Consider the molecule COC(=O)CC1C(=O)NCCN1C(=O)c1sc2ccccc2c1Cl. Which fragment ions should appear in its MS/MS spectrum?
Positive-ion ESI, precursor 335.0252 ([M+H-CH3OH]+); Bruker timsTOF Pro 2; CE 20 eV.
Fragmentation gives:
strong (>30%): 194.967 238.009
medium (5-30%): 123.056 335.023
CCS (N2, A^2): 170.8
